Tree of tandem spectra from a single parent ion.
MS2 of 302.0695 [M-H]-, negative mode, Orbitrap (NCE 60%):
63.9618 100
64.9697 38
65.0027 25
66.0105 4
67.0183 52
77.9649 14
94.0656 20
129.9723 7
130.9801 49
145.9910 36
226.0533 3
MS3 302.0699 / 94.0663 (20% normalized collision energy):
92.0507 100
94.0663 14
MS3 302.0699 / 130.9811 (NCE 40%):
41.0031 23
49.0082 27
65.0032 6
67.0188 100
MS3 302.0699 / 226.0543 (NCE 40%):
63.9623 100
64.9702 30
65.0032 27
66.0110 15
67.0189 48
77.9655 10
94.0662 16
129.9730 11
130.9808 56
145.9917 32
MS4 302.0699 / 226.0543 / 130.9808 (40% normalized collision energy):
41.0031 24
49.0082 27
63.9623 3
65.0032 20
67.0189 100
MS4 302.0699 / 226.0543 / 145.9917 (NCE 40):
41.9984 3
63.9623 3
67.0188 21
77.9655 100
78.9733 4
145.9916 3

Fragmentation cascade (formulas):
C12H16NO6S-, minus C6H8O6S gives C6H8N-
C12H16NO6S-, minus C8H13NO3 gives C4H3O3S-
C12H16NO6S-, minus C2H4O3 gives C10H12NO3S-, minus C6H9N gives C4H3O3S-
C12H16NO6S-, minus C2H4O3 gives C10H12NO3S-, minus C6H8 gives C4H4NO3S-
What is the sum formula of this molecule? C12H17NO6S. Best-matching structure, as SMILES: COCC1(C(=O)O)CCN(S(=O)(=O)c2ccoc2)CC1.
